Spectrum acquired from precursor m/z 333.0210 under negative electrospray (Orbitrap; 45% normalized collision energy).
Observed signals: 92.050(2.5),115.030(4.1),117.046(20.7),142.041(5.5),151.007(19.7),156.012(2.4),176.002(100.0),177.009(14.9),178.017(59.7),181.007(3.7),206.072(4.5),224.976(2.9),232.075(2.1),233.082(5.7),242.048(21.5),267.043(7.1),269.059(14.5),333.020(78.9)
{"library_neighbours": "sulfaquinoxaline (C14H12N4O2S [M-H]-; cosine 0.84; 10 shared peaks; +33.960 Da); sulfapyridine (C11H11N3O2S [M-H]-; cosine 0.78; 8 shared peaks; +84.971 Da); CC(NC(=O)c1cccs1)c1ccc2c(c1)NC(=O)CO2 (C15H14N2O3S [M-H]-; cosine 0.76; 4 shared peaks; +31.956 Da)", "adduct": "[M-H]-", "formula": "C14H11ClN4O2S", "fragments": "178.017 C8H5ClN3-; 177.009 C8H4ClN3-; 176.002 C8H3ClN3-; 142.041 C8H4N3-", "name": "Chlorsulfaquinoxaline", "smiles": "Nc1ccc(S(=O)(=O)Nc2cnc3c(Cl)cccc3n2)cc1"}
